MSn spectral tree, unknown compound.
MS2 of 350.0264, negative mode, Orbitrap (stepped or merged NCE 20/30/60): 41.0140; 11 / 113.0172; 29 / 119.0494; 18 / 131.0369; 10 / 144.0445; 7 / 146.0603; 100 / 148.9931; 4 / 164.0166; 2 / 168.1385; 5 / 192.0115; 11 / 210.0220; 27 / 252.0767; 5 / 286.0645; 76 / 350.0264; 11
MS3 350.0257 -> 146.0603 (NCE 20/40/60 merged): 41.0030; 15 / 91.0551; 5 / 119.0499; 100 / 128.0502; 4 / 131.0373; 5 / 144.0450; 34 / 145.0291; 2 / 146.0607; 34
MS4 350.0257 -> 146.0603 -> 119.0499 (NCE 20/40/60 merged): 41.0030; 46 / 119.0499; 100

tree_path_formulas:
C14H12N3O4S2- -(C5H4N2O3S2)-> C9H8NO- -(CHN)-> C8H7O-
- Selected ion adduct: [M-H]-
- Neutral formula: C14H13N3O4S2
- Classification: Benzothiazines
- Assigned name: meloxicam
- What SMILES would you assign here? Cc1cnc(NC(=O)C2=C(O)c3ccccc3S(=O)(=O)N2C)s1
